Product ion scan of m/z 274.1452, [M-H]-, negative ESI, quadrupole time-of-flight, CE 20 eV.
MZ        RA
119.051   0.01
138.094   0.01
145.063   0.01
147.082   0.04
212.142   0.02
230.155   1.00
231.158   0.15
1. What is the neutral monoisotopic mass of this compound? 275.1521
2. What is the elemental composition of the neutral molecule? C16H21NO3
3. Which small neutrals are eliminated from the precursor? CO2 (carbon dioxide) to 230.155
4. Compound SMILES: c1cc(CC(=O)O)cc(C(=O)NC2(CC(C)C)CC2)c1
